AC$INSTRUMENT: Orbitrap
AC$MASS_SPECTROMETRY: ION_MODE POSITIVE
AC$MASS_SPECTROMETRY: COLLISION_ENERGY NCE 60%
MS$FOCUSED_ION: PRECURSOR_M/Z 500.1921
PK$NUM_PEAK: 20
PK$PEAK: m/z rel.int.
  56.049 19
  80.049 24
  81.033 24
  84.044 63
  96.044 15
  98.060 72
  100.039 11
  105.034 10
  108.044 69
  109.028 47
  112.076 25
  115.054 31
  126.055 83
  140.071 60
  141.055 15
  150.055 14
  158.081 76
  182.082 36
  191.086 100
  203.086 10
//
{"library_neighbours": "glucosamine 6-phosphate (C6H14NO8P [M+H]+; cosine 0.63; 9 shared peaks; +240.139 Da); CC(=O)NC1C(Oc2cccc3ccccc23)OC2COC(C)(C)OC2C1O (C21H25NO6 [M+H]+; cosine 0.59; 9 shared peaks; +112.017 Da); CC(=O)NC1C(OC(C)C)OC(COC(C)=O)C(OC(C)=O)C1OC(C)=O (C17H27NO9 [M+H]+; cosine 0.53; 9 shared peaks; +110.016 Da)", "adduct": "[M+H]+", "formula": "C26H29NO9", "precursor_ion": "C26H30NO9+", "class": "Organooxygen compounds / Carbohydrates and carbohydrate conjugates", "smiles": "c1(C2=C(C(O)c3ccccc3)C(=O)OC2OC2OC(COC)C(O)C(O)C2NC(C)=O)ccccc1"}
